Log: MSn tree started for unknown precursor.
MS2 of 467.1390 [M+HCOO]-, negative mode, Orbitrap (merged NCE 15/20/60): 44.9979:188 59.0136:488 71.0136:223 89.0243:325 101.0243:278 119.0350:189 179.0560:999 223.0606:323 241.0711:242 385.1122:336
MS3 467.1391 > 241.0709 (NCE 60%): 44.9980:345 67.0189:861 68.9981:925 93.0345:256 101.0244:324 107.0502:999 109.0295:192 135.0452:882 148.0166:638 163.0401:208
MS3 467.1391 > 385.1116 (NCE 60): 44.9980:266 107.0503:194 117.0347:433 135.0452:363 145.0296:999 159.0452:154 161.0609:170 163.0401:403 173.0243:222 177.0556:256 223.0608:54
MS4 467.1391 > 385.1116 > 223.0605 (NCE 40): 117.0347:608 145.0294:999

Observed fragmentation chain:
C18H27O14- -(C7H14O8)-> C11H13O6-
C18H27O14- -(CH6O4)-> C17H21O10- -(C6H10O5)-> C11H11O5-
Assigned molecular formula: C17H26O12. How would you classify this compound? Prenol lipids / Terpene glycosides. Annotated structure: COC(=O)C1=COC(OC2OC(CO)C(O)C(O)C2O)C2C1(O)CC(O)C2(C)O. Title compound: Lamiide.
